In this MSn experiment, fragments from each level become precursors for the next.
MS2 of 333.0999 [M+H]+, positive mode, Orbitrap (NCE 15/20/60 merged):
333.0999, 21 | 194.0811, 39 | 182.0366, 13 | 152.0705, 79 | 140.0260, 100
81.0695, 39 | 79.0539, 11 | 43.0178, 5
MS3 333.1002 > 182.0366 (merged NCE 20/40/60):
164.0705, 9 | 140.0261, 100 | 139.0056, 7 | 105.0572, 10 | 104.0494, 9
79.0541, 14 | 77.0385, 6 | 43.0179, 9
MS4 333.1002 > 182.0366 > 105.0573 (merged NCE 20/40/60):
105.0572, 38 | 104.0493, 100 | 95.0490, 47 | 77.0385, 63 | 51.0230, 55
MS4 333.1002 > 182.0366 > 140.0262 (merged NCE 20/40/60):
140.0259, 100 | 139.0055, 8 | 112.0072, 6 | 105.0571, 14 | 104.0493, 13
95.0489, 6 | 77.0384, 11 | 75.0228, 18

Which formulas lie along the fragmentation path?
C17H18ClN2O3+ -(C8H9NO2)-> C9H9ClNO+ -(C2H2ClO)-> C7H7N+
C17H18ClN2O3+ -(C8H9NO2)-> C9H9ClNO+ -(C2H2O)-> C7H7ClN+
What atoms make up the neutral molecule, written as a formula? C17H17ClN2O3. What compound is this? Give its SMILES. CC(=O)N(CN1C(=O)C2CC=CCC2C1=O)c1cccc(Cl)c1. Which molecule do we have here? N-(3-Chloro-phenyl)-N-(1,3-dioxo-1,3,3a,4,7,7a-hexahydro-isoindol-2-ylmethyl)-acetamide.
